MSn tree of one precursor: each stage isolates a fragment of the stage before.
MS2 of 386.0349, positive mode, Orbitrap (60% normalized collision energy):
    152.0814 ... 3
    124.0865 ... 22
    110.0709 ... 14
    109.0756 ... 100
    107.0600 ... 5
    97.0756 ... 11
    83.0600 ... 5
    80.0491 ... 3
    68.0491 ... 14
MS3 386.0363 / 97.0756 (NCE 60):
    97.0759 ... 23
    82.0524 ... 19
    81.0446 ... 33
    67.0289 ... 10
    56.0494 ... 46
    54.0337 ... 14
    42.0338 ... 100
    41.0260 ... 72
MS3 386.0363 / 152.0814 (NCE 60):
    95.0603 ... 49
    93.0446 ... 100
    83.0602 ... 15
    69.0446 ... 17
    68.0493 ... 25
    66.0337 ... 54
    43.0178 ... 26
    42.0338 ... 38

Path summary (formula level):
C14H17IN3O2+, minus C9H8INO2 gives C5H9N2+
C14H17IN3O2+, minus C7H7IO gives C7H10N3O+
{"adduct": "[M+H]+", "formula": "C14H16IN3O2", "smiles": "Cc1nn(C)cc1CNC(=O)COc1ccc(I)cc1"}
